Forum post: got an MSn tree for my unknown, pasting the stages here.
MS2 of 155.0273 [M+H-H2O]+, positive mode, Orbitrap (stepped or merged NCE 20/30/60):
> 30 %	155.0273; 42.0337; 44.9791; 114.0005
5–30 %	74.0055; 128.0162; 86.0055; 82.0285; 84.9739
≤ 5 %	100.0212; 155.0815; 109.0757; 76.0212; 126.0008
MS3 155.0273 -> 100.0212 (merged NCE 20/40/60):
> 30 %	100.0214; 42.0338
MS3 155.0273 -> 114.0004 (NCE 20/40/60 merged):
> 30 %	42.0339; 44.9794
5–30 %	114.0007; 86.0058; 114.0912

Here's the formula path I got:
C6H7N2OS+ -(C2HNO)-> C4H6NS+
C6H7N2OS+ -(C2H3N)-> C4H4NOS+
{"formula": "C6H8N2O2S", "smiles": "CNc1snc(C)c1C(=O)O"}
